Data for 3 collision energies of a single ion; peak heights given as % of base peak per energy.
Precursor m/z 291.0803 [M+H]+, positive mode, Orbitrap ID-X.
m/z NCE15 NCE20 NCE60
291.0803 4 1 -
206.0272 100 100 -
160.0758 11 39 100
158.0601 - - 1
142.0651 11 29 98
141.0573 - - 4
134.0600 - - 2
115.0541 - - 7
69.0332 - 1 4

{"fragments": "206.0272 C10H8NO2S+, 142.0651 C10H8N+", "formula": "C14H14N2O3S", "smiles": "O=C(NS(=O)(=O)Cc1cccc2cccnc12)C1CC1"}
